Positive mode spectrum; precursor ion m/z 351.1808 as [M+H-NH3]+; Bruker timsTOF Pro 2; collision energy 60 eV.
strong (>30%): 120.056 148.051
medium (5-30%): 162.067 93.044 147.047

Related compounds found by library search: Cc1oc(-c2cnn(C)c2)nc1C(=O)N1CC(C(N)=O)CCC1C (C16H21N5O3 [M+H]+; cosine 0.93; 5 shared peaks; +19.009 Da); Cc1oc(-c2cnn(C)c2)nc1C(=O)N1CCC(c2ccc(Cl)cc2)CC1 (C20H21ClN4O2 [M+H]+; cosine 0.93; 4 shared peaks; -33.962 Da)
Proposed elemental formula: C20H25N5O2
The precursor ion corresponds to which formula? C20H23N4O2+
Functional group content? amide, primary amine, benzene ring, pyrazole
Structure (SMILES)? CC(C)c1ccc(C(N)CNC(=O)c2nc(-c3cnn(C)c3)oc2C)cc1
Which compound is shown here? N-{2-amino-2-[4-(propan-2-yl)phenyl]ethyl}-5-methyl-2-(1-methyl-1H-pyrazol-4-yl)-1,3-oxazole-4-carboxamide
